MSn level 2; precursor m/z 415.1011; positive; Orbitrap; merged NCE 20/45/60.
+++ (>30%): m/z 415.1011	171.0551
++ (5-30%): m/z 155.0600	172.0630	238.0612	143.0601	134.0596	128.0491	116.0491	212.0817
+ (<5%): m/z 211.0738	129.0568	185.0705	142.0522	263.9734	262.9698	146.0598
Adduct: [M+H]+
Formula: C20H13F3N4O3
Smiles: O=C(Cc1nnc(-c2ccc3ncccc3c2)o1)Nc1ccc(OC(F)(F)F)cc1
